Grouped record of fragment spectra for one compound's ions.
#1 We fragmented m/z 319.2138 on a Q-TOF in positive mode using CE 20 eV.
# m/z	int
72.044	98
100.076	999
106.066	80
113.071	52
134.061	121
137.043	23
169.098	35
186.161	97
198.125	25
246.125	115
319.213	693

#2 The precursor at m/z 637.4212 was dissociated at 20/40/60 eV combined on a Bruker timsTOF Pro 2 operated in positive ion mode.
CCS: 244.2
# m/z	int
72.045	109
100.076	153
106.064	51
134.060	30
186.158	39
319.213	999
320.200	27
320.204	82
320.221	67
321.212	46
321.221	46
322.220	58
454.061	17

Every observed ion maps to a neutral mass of 318.2065 from 319.2138 as [M+H]+; 318.2070 from 637.4212 as [2M+H]+.
Q: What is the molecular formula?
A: C17H26N4O2
Q: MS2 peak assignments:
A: from the [2M+H]+ precursor, 319.213 C17H27N4O2+; 186.158 C9H20N3O+; 106.064 C7H8N+; 100.076 C5H10NO+; 72.045 C3H6NO+
Q: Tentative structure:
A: CCN(CC)C(=O)N1CCN(C(=O)C(C)c2cccnc2)CC1
